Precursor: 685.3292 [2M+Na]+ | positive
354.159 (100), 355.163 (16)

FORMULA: C18H22FN3O2
INSTRUMENT: Bruker timsTOF Pro 2
COLLISION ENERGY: 60 eV
CCS: 260.9
